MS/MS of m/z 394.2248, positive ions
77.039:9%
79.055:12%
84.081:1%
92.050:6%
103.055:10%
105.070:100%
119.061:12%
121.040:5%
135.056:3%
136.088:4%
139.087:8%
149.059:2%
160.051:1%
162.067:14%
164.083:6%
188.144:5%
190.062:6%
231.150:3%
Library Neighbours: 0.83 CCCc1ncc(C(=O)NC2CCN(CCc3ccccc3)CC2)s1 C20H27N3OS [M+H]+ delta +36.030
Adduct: [M+H]+
Formula: C22H27N5O2
Fragments: 162.067 C8H8N3O+, 119.061 C7H7N2+, 105.070 C8H9+, 103.055 C8H7+, 79.055 C6H7+
Smiles: C(CN1CCC(NC(=O)Nc2cc(-c3ccco3)nn2C)CC1)c1ccccc1
Instrument: Bruker timsTOF Pro 2
Collision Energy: 60 eV
Ccs: 201.4
